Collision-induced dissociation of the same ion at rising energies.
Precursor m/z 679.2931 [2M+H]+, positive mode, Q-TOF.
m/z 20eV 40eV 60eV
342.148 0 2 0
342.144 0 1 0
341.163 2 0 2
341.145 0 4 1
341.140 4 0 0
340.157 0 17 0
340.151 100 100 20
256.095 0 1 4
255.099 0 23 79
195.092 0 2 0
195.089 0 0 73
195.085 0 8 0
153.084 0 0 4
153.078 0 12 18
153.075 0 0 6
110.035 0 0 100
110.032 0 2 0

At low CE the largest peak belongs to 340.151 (C16H18N7O2+); by high CE, 110.035 (C4H4N3O+) is largest.
Fragment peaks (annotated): 340.151 C16H18N7O2+; 195.089 C8H11N4O2+; 153.078 C6H9N4O+; 110.035 C4H4N3O+
Molecular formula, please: C16H17N7O2
Structural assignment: C1CN(C(=O)c2ncn(C)n2)C(c2ncnn2-c2ccccc2)CO1
